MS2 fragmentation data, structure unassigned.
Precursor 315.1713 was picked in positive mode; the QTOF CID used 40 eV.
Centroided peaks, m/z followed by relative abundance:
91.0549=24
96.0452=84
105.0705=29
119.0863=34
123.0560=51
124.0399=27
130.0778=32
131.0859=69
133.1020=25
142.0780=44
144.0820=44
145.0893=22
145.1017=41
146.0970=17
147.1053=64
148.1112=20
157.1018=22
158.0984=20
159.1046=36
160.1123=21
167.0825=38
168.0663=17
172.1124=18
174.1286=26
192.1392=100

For [M+H]+ the neutral molecule weighs 315.1713 - 1.0073 = 314.1640.
Searched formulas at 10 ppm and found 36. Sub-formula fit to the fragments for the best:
C11H22N8OS +0.9 ppm, 88%
C18H22N2O3 +3.1 ppm, 100%
C12H23N6O2P +6.4 ppm, 98%
C11H19FN8O2 +8.0 ppm, 98%
C13H20F2N6O -8.4 ppm, 89%
Most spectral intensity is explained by C18H22N2O3; it sits at +3.1 ppm with RDBE 9.
Interpreting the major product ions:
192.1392 C12H18NO+, loss of C6H5NO2
167.0825 C8H11N2O2+, loss of C10H12O
147.1053 C10H13N+, loss of C8H10NO3
145.1017 C11H13+, loss of C7H10N2O3
144.0820 C10H10N+, loss of C8H13NO3
142.0780 C11H10+, loss of C7H13N2O3
131.0859 C10H11+, loss of C8H12N2O3
123.0560 C6H7N2O+, loss of C12H16O2
96.0452 C5H6NO+, loss of C13H17NO2
So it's Cc1ccc(C2CN(C(=O)Cc3cc(C)on3)CCO2)c(C)c1, which fits C18H22N2O3.
